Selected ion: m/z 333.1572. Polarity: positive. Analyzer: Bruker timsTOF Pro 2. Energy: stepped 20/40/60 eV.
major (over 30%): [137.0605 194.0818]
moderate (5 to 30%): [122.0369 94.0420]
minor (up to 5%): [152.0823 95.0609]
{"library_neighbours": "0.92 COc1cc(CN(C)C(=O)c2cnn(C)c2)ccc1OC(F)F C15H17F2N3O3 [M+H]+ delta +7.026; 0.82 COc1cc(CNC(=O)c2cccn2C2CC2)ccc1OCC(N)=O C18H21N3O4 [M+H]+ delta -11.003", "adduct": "[M+H]+", "neutral_mass": "332.1485", "formula": "C16H20N4O4", "fragments": "194.0818 C10H12NO3+, 137.0605 C8H9O2+, 122.0369 C5H4N3O+, 94.0420 C4H4N3+", "groups": "amide; methoxy; benzene ring; pyrazole", "smiles": "COc1cc(CNC(=O)Cn2cc(C)cn2)ccc1OCC(N)=O"}
